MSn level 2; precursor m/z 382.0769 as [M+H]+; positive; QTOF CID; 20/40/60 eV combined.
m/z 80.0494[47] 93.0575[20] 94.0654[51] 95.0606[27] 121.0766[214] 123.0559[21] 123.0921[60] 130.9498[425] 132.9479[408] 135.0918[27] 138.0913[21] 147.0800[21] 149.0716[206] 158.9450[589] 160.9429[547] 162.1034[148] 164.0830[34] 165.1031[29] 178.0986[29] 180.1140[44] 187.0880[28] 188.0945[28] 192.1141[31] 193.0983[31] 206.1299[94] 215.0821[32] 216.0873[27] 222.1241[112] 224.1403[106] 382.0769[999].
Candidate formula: C16H20BrN3O3
Which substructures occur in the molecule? amide; furan; pyrazole; aryl bromide
Any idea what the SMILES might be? CC1Cc2c(nn(C)c2C(=O)N(C)Cc2ccc(Br)o2)C(C)O1
Known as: rac-(5R,7S)-N-[(5-bromofuran-2-yl)methyl]-N,2,5,7-tetramethyl-2H,4H,5H,7H-pyrano[3,4-c]pyrazole-3-carboxamide
